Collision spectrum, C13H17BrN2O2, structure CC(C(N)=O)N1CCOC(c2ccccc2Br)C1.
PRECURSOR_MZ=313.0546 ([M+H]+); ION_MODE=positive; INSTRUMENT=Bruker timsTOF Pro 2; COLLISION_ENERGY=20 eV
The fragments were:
313.0549  100% (C13H18BrN2O2+)
285.0589  5% (C12H18BrN2O+)
268.0331  90% (C12H15BrNO+)
242.0164  3% (C10H13BrNO+)
241.0106  6% (C10H12BrNO+)
224.0082  2% (C10H11BrN+)
115.0865  97% (C5H11N2O+)
98.0595  2% (C5H8NO+)
97.0762  2% (C5H9N2+)
88.0764  12% (C4H10NO+)
86.0602  5% (C4H8NO+)
72.0445  33% (C3H6NO+)
70.0656  12% (C4H8N+)
